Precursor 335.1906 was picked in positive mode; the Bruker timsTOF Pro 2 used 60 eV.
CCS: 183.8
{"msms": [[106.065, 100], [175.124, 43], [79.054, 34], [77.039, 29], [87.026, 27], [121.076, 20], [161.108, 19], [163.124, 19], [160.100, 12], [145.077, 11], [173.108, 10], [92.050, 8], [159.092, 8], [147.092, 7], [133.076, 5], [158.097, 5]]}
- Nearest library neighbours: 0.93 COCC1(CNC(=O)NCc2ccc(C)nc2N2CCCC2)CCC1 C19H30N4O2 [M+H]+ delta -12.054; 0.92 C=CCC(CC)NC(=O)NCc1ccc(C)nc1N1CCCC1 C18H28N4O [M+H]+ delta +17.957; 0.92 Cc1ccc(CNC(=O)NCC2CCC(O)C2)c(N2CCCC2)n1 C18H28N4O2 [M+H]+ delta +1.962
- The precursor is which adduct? [M+H]+
- Possible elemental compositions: C17H26N4OS (+1.8 ppm), C22H23FN2 (-3.6 ppm), C10H23FN10S (+6.4 ppm), C8H25F2N8O2P (+8.1 ppm); 29 CHNOPSFCl formulas within 10 ppm
- Which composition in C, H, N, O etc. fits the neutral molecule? C17H26N4OS
- Moieties: urea, thioether, pyridine, pyrrolidine
- Proposed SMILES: Cc1ccc(CNC(=O)N(C)C2CCSC2)c(N2CCCC2)n1
